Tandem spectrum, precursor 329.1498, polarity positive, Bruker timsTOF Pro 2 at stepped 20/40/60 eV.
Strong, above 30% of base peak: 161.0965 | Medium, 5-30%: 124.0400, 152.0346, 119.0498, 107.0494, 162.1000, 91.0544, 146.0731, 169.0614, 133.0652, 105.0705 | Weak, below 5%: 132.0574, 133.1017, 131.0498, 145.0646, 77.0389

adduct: [M+H]+
formula: C18H20N2O4
groups: amide; benzene ring; furan
smiles: CC1(C)CC(NC(=O)c2ccoc2CC(N)=O)c2ccccc2O1
